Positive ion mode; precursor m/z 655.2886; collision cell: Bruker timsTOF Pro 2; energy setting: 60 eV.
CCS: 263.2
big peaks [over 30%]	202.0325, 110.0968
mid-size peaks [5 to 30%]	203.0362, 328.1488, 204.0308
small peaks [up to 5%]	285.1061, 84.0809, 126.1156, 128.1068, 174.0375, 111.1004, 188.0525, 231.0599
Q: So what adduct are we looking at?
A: [2M+H]+
Q: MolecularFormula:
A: C18H21N3OS
Q: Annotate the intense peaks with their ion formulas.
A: 328.1488 C18H22N3OS+, 202.0325 C11H8NOS+, 110.0968 C7H12N+
Q: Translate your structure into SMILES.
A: Cc1nc(-c2ccc(C(=O)N3CC(N4CCCC4)C3)cc2)cs1
Q: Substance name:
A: 2-methyl-4-{4-[3-(pyrrolidin-1-yl)azetidine-1-carbonyl]phenyl}-1,3-thiazole
